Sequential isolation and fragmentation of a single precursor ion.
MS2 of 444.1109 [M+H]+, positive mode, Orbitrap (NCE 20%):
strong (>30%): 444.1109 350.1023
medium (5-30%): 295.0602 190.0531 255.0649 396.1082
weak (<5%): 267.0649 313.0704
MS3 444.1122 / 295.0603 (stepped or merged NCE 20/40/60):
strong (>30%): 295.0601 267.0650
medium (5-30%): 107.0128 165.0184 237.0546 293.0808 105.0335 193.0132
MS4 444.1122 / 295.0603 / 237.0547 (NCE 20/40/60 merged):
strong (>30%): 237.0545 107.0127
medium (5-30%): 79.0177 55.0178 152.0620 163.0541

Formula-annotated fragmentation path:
C22H22NO7S+, minus C5H11NO2S gives C17H11O5+, minus C2H2O2 gives C15H9O3+
{"formula": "C22H21NO7S", "class": "Phenylpropanoids and polyketides / Flavonoids", "smiles": "CSCCC(NC(=O)COc1cc(O)c2c(=O)cc(-c3ccccc3)oc2c1)C(=O)O"}
